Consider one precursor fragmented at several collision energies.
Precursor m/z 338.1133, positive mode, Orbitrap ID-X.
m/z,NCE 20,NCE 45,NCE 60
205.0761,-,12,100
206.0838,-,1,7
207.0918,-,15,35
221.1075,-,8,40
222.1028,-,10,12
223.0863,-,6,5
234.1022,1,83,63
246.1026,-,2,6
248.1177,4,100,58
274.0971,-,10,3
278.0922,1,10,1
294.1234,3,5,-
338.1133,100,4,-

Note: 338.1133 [C18H16N3O4+] is the top peak at low CE, replaced by 205.0761 [C14H9N2+] once the energy is high.
1. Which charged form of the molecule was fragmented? [M+H]+
2. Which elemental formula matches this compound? C18H15N3O4
3. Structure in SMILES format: O=C(O)CC(Nc1nc(-c2ccccc2)nc2ccccc12)C(=O)O
